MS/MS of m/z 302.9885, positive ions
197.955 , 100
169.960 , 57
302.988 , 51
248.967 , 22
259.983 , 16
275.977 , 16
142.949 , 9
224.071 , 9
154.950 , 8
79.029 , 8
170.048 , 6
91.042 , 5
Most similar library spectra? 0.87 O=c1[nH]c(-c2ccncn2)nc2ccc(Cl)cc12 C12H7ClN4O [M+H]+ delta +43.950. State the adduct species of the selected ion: [M+H]+. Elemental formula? C12H7BrN4O. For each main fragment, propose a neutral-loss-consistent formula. 224.071 C12H8N4O+; 79.029 C4H3N2+. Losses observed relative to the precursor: Br (a bromine radical) to 224.071. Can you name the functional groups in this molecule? benzene ring, pyrimidine, aryl bromide. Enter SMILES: O=c1[nH]c(-c2ccncn2)nc2ccc(Br)cc12. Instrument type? Bruker timsTOF Pro 2. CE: 40 eV. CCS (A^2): 154.4.
